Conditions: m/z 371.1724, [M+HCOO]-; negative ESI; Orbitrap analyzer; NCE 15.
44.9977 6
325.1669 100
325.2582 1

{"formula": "C18H22N4O2", "groups": "amide, benzene ring, piperidine, pyrazole", "smiles": "Cc1cc(C(=O)N2CCC(NC(=O)c3ccccc3C)CC2)n[nH]1"}
